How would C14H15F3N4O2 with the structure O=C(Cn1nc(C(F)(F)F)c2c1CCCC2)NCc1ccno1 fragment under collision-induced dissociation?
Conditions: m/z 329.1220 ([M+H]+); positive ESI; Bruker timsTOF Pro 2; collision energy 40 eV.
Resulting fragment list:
82.030 [41] 141.027 [29] 161.033 [93] [C6H4F3N2+] 162.050 [32]
171.074 [60] 175.049 [41] [C7H6F3N2+] 183.074 [53] 184.082 [37]
185.089 [45] 203.080 [999] [C9H10F3N2+] 211.068 [31] [C10H9F2N2O+] 309.117 [48] [C14H15F2N4O2+]
CCS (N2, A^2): 172.3
